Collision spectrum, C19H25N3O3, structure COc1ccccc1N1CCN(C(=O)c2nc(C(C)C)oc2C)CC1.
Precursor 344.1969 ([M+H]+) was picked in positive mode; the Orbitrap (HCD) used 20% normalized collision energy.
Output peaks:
344.196 100
301.154 14
221.127 8
195.112 34
